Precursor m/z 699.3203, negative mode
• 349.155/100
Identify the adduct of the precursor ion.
[2M-H]-
Formula:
C21H22N2O3
Q: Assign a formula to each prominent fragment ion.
349.155 C21H21N2O3-
MS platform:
Bruker timsTOF Pro 2
Which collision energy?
40 eV
Collision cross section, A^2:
266.1
